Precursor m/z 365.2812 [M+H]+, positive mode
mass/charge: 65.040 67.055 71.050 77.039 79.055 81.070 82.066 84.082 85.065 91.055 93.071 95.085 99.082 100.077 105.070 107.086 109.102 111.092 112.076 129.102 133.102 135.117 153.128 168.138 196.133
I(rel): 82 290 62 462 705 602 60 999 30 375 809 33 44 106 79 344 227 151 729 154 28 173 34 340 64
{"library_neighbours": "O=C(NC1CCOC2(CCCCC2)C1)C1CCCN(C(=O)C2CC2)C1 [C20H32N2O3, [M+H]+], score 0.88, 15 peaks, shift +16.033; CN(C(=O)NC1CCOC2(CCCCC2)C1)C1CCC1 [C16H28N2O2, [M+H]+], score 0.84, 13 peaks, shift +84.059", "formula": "C21H36N2O3", "fragments": "112.076 C6H10NO+, 93.071 C7H9+, 84.082 C5H10N+, 81.070 C6H9+, 79.055 C6H7+", "smiles": "CC(C)(C)C(=O)N1CCCC(C(=O)NC2CCOC3(CCCCC3)C2)C1", "instrument": "Bruker timsTOF Pro 2", "collision_energy": "60 eV", "ccs": "198.5"}
